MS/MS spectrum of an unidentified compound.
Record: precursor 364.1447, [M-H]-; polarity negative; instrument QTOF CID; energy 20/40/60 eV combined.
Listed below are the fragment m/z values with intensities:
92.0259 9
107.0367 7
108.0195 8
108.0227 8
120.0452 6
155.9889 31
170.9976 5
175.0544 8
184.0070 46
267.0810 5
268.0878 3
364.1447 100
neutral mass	365.1522
fragments	184.0070 C7H6NO3S-, 175.0544 C6H11N2O2S-, 92.0259 C4H2N3-
formula	C16H23N5O3S
rdbe	8
groups	secondary amine; sulfonamide; benzene ring; piperidine
smiles	Cn1ncnc1COc1ccc(S(=O)(=O)NCC2CCCNC2)cc1
